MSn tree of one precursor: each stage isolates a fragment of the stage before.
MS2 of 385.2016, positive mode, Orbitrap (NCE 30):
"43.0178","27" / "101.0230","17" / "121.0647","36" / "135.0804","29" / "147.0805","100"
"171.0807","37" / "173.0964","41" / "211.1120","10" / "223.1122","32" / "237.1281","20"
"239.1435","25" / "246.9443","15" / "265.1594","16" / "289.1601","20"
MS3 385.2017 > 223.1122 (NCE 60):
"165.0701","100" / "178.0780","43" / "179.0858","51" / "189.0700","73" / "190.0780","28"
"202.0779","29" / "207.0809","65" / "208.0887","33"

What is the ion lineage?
C23H29O5+ -(C7H14O4)-> C16H15O+
How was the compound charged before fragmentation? [M+H-H2O]+
Neutral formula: C23H30O6
Molecule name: prednisolone acetate
Propose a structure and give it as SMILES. CC(=O)OCC(=O)C1(O)CCC2C3CCC4=CC(=O)C=CC4(C)C3C(O)CC21C
Biological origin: Rehmannia glutinosa
